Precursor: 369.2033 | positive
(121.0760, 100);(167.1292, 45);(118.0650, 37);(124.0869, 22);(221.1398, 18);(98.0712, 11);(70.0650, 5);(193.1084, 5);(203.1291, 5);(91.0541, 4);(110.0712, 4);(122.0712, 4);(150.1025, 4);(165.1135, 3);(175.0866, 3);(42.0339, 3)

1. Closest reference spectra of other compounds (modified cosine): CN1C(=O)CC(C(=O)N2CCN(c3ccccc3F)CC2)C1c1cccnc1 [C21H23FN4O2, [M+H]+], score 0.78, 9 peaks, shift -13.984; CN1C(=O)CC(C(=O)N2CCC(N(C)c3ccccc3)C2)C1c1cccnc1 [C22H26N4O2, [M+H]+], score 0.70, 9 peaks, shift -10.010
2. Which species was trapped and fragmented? [M+H]+
3. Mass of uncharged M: 368.1961
4. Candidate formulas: C19H24N6O2 (-0.1 ppm), C17H33ClO6 (-1.5 ppm), C11H28N8O4S (+1.6 ppm), C17H34FO3PS (+2.7 ppm), C18H28F4O3 (-3.9 ppm); 27 CHNOPSFCl formulas within 5 ppm
5. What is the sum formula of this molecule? C19H24N6O2
6. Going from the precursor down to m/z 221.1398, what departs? C8H8N2O
7. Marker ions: 70.0650 = pyrrolinium (proline/pyrrolidine immonium)
8. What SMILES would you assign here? CN1C(=O)CC(C(=O)N2CCN(c3nccn3C)CC2)C1c1cccnc1
9. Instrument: Orbitrap ID-X
10. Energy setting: NCE 60%
